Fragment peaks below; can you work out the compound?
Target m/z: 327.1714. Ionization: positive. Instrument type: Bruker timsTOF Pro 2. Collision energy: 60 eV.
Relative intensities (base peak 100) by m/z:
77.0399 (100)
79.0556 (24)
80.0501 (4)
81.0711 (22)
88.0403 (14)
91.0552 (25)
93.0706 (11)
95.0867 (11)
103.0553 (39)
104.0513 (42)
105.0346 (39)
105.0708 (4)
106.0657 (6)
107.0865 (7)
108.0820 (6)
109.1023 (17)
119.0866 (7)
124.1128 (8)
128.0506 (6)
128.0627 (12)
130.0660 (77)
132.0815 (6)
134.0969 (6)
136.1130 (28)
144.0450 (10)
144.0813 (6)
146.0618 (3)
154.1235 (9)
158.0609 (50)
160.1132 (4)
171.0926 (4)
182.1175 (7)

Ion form [M+H]+; neutral M computed as 327.1714 - 1.0073 = 326.1641.
Neutral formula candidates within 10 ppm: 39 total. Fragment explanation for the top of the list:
C12H22N8OS +1.2 ppm, 98%
C19H22N2O3 +3.3 ppm, 100%
C13H23N6O2P +6.5 ppm, 100%
C12H19FN8O2 +8.0 ppm, 100%
Equal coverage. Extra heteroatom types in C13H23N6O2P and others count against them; C19H22N2O3 stands (+3.3 ppm, RDBE 10).
Main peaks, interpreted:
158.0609 C10H8NO+, loss of C9H15NO2
130.0660 C9H8N+, loss of C10H15NO3
105.0346 C7H5O+, loss of C12H18N2O2
103.0553 C8H7+, loss of C11H16N2O3
77.0399 C6H5+, loss of C13H18N2O3; phenyl
Each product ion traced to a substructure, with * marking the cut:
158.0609 *Cc1cc(-c2ccccc2)no1
77.0399 *c1ccccc1
This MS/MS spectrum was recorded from O=C(O)C1CC2CCCCC2N1Cc1cc(-c2ccccc2)no1, which has the formula C19H22N2O3.
